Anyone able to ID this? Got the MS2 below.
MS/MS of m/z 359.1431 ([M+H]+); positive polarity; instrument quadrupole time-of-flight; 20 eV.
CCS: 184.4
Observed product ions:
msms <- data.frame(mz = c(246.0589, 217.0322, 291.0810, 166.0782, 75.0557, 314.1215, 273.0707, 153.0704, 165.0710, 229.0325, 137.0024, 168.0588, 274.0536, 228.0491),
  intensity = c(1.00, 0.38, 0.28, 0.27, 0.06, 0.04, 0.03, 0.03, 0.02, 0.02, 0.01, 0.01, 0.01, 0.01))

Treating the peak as [M+H]+ leaves a neutral of 359.1431 - 1.0073 = 358.1358 Da.
Mass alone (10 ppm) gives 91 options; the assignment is C19H22N2O3S, error +2.0 ppm, RDBE 10.
The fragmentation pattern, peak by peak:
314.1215 C18H20NO2S+, loss of formamide (or NH3 + CO) (CH3NO)
291.0810 C14H15N2O3S+, loss of C5H8
273.0707 C14H13N2O2S+, loss of C5H10O
246.0589 C13H12NO2S+, loss of C6H11NO
217.0322 C12H9O2S+, loss of C7H14N2O
75.0557 C2H7N2O+, loss of C17H16O2S
Taken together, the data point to NC(=O)CN(C1CCCC1)S(=O)(=O)c1ccccc1-c1ccccc1 (C19H22N2O3S).
